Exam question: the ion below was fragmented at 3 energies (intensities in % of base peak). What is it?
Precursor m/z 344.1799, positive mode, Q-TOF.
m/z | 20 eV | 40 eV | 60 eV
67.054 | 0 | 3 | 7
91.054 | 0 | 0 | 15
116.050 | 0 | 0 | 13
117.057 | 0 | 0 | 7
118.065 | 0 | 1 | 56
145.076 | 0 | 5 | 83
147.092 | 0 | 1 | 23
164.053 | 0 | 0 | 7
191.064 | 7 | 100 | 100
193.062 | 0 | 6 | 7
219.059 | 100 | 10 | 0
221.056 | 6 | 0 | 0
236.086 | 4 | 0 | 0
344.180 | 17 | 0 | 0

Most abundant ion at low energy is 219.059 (C11H11N2OS+); at high energy it is 191.064 (C10H11N2S+).
Name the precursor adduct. [M+H]+. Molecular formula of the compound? C19H25N3OS. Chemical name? 2-[(3-cyano-4,5,6-trimethylpyridin-2-yl)sulfanyl]-N-[2-(cyclohex-1-en-1-yl)ethyl]acetamide. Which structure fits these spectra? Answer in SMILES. Cc1nc(SCC(=O)NCCC2=CCCCC2)c(C#N)c(C)c1C.
